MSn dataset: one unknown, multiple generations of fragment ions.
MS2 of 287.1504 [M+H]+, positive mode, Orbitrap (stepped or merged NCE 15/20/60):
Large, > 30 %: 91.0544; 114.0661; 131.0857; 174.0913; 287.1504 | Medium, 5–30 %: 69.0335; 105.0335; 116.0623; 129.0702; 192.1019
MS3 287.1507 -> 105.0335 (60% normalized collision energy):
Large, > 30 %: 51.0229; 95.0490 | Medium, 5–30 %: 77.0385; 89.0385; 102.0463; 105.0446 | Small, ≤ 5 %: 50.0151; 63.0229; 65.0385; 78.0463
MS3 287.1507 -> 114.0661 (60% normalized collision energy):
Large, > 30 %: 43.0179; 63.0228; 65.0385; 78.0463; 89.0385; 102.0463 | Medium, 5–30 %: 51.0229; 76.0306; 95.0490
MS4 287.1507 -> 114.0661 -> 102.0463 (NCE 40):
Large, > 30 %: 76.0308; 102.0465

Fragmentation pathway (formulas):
C15H19N4O2+ -(C11H11NO)-> C4H8N3O+
1. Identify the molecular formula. C15H18N4O2
2. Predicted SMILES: Cc1nc(CNC(=O)N2CCCC2c2ccccc2)no1
